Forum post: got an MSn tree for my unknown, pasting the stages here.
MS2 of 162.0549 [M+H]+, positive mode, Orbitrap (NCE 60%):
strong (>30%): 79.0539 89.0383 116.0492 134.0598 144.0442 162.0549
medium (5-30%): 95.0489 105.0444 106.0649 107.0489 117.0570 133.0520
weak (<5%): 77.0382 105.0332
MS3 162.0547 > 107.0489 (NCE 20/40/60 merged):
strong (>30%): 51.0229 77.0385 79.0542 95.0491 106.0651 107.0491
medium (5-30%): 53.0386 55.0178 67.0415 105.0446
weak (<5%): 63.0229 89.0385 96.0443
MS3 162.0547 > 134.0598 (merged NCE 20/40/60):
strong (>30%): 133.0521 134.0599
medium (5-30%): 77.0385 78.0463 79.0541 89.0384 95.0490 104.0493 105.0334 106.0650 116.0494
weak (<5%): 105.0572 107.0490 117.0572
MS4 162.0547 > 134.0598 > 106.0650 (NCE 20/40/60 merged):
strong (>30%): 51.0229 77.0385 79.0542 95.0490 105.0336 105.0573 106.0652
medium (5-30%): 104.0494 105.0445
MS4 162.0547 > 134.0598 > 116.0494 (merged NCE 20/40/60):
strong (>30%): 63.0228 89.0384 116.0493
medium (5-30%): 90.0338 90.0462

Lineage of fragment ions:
C9H8NO2+ -(C2HNO)-> C7H7O+
C9H8NO2+ -(CO)-> C8H8NO+ -(CO)-> C7H8N+
C9H8NO2+ -(CO)-> C8H8NO+ -(H2O)-> C8H6N+
{"formula": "C9H7NO2", "smiles": "c12cccc(O)c1ncc(O)c2", "name": "Jineol", "main_family": "Scolopendridae"}
